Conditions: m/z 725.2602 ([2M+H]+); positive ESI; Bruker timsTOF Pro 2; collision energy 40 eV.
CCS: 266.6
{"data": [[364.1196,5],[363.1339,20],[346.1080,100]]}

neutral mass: 362.1267
formula: C21H18N2O4
fragments: 363.1339 C21H19N2O4+; 346.1080 C21H16NO4+
rdbe: 14
smiles: Cc1ccc(O)cc1C(=O)Nc1ccc(Oc2cccc(C(N)=O)c2)cc1
